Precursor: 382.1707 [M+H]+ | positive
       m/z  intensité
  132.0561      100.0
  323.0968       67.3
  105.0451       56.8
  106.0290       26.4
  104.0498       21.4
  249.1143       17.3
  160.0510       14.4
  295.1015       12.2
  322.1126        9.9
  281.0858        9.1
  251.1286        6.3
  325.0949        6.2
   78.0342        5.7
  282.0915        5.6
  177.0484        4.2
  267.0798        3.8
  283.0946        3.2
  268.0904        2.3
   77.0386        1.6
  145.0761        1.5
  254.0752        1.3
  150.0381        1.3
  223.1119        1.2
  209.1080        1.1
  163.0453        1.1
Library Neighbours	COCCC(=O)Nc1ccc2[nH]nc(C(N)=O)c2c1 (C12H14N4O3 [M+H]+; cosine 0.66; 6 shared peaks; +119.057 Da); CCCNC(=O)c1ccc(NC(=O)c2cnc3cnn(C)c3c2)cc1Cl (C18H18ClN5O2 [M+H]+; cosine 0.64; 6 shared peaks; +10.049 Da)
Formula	C20H23N5OS
Precursor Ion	C20H24N5OS+
Fragments	323.0968 C17H15N4OS+, 322.1126 C17H16N5S+, 295.1015 C16H15N4S+, 281.0858 C15H13N4S+, 251.1286 C15H15N4+, 249.1143 C15H13N4+, 78.0342 C5H4N+
Smiles	c1ncccc1-c1nnc(SCC(=O)NC(C)C)n1-c1ccc(C)cc1C
Instrument	Bruker timsTOF Pro 2
Collision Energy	40 eV
Ccs	196.3
